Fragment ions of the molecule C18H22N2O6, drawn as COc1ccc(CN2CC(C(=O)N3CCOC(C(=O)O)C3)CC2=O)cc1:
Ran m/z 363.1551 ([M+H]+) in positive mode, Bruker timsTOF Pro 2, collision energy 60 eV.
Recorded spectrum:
tall (30-100%): 121.0655 [C8H9O+]
medium (5-30%): 77.0388 [C6H5+],91.0545 [C7H7+],226.0712 [C10H12NO5+]
short (0-5%): 86.0603 [C4H8NO+],93.0692 [C7H9+],130.0496 [C5H8NO3+],132.0656 [C5H10NO3+]
CCS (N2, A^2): 184.1
